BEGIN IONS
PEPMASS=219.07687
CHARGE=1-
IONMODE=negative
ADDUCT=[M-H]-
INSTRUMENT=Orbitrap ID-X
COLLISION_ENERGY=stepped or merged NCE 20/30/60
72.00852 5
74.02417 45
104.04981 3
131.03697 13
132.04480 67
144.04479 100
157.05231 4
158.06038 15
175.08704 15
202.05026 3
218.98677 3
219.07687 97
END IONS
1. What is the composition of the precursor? C11H11N2O3-
2. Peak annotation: 144.04479 C9H6NO-; 132.04480 C8H6NO-; 74.02417 C2H4NO2-
3. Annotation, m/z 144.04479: C9H6NO-
4. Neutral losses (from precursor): C2H5NO2 (glycine) to 144.04479
5. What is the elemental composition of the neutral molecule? C11H12N2O3
6. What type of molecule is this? Tryptamines and derivatives
7. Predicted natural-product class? Amino acids and Peptides > Small peptides > Aminoacids
8. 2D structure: NC(Cc1c[nH]c2ccc(O)cc12)C(=O)O
9. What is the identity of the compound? 5-hydroxy-L-tryptophan
10. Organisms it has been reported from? Homo sapiens
